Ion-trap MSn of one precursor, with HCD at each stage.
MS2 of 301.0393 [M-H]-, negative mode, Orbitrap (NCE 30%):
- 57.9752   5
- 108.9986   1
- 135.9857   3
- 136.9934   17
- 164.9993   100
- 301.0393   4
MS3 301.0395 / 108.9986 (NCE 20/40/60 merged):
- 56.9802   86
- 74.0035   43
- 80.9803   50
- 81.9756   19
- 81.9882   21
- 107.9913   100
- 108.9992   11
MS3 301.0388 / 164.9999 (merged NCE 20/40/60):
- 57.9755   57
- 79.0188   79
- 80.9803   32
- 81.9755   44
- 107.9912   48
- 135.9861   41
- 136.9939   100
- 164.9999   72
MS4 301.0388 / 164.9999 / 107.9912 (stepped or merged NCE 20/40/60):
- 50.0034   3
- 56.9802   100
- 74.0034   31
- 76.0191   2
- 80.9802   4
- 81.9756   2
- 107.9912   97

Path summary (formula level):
C13H9N4O3S-, minus C7H6NO2 gives C6H3N3OS-
1. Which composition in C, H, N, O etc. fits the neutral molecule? C13H10N4O3S
2. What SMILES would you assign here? O=[N+]([O-])c1ccc(CSc2n[nH]c(-c3ccco3)n2)cc1
